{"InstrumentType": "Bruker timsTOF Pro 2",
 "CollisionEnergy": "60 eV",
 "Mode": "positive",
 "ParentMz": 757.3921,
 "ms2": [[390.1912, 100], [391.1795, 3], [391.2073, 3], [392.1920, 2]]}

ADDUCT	[2M+Na]+
FORMULA	C20H25N5O2
FRAGMENTS	390.1912 C20H25N5NaO2+
